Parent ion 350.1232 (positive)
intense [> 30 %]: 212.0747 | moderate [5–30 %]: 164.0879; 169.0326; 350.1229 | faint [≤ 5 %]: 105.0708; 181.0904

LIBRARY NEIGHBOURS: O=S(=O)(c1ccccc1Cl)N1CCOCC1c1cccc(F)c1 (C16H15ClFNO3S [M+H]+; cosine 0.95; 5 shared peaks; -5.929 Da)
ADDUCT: [M+H]+
NEUTRAL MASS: 349.1148
FORMULA: C18H20FNO3S
FRAGMENTS: 164.0879 C10H11FN+
SMILES: CCc1ccc(S(=O)(=O)N2CCOCC2c2cccc(F)c2)cc1
INSTRUMENT: Bruker timsTOF Pro 2
COLLISION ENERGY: 20 eV
CCS: 170.9
